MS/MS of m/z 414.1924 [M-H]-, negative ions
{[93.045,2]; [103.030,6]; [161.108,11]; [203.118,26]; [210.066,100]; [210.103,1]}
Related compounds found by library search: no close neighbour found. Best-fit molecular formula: C24H25N5O2. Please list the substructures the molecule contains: amide, benzene ring, pyridine. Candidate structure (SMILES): CC(=O)N1CC(C)(C)c2ccc(NC(=O)c3cccnc3NCc3ccncc3)cc21. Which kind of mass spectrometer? Orbitrap ID-X. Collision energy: 45% (normalized).
